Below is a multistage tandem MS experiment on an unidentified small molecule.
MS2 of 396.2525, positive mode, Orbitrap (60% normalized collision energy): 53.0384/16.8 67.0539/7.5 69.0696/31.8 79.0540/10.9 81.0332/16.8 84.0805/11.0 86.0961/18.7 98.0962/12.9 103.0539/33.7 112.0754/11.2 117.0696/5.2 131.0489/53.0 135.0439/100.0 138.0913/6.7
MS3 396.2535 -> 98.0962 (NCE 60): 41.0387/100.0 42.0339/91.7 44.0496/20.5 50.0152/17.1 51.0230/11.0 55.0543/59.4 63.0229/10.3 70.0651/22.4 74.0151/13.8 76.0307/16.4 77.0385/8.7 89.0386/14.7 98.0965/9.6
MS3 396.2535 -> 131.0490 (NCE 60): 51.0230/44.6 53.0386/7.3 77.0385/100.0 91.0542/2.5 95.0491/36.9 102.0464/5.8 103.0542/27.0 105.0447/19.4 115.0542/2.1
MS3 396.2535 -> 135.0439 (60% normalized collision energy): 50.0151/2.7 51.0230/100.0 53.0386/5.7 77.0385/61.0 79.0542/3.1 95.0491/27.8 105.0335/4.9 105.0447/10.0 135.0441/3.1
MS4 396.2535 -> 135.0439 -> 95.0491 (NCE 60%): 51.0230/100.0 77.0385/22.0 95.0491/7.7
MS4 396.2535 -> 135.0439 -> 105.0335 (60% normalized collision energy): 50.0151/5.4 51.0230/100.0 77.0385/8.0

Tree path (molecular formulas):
C25H34NO3+ -(C19H22O3)-> C6H12N+
C25H34NO3+ -(C16H27NO2)-> C9H7O+
C25H34NO3+ -(C17H27NO)-> C8H7O2+ -(C2O)-> C6H7O+
C25H34NO3+ -(C17H27NO)-> C8H7O2+ -(CH2O)-> C7H5O+
Which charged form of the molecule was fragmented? [M+H]+
Neutral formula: C25H33NO3
Chemical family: Organoheterocyclic compounds > Benzodioxoles
Structural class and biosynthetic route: Alkaloids > Lysine alkaloids
Which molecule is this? Piperchabamide c
What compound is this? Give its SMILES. O=C(C=CC=CCCCCCCC=Cc1ccc2c(c1)OCO2)N1CCCCC1
Natural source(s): Piper retrofractum, Piper longum
